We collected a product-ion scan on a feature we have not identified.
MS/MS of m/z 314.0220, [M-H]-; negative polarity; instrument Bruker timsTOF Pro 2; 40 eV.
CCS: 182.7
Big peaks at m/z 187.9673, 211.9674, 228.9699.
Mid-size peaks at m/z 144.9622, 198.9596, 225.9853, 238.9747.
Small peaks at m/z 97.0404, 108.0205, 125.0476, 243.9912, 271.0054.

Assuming [M-H]-, what neutral mass results? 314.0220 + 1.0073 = 315.0293 Da.
Q: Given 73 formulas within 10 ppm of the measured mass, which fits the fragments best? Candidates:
C11H11Cl2N5O2 +0.9 ppm, 99%
C10H11ClN5O3P +1.5 ppm, 99%
C7H12ClFN5O4P -2.1 ppm, 99%
C8H12Cl2FN5O3 -2.7 ppm, 99%
C7H9ClF3N7S +3.8 ppm, 99%
Parsimony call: C11H11Cl2N5O2 (+0.9 ppm, RDBE 8) beats C10H11ClN5O3P, which covers the fragments equally but needs more heteroatom kinds.
Diagnostic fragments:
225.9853 C10H6Cl2NO-, loss of CH4N4O
211.9674 C9H4Cl2NO-, loss of C2H6N4O
187.9673 C7H4Cl2NO-, loss of C4H6N4O
144.9622 C6H3Cl2-, loss of C5H7N5O2
Identified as 3,5-dichloro-N-[2-methoxy-1-(1H-1,2,3,4-tetrazol-5-yl)ethyl]benzamide (C11H11Cl2N5O2); SMILES: COCC(NC(=O)c1cc(Cl)cc(Cl)c1)c1nnn[nH]1
FYI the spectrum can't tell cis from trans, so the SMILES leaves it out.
